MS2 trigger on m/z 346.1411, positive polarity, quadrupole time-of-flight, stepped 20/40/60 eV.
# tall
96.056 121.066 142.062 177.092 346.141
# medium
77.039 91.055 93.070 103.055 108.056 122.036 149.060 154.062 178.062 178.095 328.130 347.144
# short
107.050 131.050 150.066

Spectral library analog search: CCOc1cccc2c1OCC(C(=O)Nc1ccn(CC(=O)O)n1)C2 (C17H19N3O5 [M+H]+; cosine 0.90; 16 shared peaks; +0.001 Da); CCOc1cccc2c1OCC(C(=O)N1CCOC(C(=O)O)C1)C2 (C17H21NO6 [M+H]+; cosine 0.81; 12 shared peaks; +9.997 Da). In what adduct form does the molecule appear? [M+H]+. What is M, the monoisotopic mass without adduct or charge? 345.1325. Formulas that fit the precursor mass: C13H15F4N7 (+3.8 ppm), C17H19N3O5 (+3.9 ppm), C18H20FN3OS (+7.9 ppm); 62 CHNOPSFCl formulas within 10 ppm. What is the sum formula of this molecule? C17H19N3O5. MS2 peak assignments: 328.130 C17H18N3O4+, 178.062 C8H8N3O2+, 177.092 C11H13O2+, 149.060 C9H9O2+, 142.062 C5H8N3O2+, 121.066 C8H9O+, 103.055 C8H7+, 96.056 C4H6N3+. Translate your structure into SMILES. CCOc1ccc2c(c1)CC(C(=O)Nc1ccn(CC(=O)O)n1)CO2.
